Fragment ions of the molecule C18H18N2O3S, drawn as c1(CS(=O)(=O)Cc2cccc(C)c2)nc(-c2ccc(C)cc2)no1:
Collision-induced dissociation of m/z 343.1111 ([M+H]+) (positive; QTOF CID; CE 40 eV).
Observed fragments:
strong (>30%): 105.0707 [C8H9+]
medium (5-30%): 133.0767 [C8H9N2+] 119.0865 79.0546 [C6H7+] 77.0386 [C6H5+] 91.0547 [C7H7+] 103.0553 [C8H7+]
